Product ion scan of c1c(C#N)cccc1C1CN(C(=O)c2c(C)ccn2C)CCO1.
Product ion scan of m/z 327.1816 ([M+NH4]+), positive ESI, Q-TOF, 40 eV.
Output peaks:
133.0655	100 C9H9O+
105.0707	19 C8H9+
109.0405	19
79.0553	6 C6H7+
103.0551	5 C8H7+
77.0395	4 C6H5+
Ion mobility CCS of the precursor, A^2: 181.0
